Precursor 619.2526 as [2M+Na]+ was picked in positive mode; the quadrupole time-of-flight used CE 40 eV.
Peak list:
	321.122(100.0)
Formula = C17H18N2O3
Precursor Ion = C34H36N4NaO6+
